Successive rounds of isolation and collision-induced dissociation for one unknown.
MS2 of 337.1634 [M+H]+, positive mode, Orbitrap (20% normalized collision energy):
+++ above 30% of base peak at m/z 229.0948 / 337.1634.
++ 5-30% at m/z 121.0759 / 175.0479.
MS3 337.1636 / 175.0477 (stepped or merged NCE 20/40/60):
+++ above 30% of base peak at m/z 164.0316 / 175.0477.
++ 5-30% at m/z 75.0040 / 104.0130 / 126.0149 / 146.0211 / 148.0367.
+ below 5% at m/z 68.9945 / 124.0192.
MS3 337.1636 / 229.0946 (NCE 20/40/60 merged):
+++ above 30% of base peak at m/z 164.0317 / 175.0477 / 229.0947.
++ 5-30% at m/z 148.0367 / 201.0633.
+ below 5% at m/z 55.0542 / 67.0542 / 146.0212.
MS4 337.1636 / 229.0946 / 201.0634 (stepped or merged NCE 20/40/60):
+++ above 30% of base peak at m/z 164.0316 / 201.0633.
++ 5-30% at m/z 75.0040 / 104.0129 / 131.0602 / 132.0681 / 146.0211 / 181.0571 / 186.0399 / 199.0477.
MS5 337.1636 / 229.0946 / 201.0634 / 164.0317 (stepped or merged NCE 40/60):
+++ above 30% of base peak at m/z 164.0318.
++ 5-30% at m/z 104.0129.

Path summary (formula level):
C17H20F3N4+, minus C10H14N2 gives C7H6F3N2+
C17H20F3N4+, minus C6H8N2 gives C11H12F3N2+, minus C2H4 gives C9H8F3N2+, minus FH4N gives C9H4F2N+
formula: C17H19F3N4
smiles: CN(c1ccccn1)C1CCN(c2ccc(C(F)(F)F)cn2)CC1
